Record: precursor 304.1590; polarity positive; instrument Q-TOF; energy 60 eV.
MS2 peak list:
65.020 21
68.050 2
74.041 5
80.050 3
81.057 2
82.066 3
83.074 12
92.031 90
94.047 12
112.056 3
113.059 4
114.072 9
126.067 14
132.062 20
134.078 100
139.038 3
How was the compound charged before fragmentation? [M+H]+. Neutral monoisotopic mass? 303.1507. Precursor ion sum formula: C12H20F2N5O2+. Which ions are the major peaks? 134.078 C6H10F2N+; 92.031 C3H4F2N+; 65.020 C2H3F2+. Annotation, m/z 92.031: C3H4F2N+. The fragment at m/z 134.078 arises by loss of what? C6H10N4O2. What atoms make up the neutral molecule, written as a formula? C12H19F2N5O2. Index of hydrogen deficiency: 5. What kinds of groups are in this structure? methoxy, tertiary amine, urea, pyrrolidine, pyrazole. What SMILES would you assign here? COc1nn(C)cc1NC(=O)NC1CCN(CC(F)F)C1.
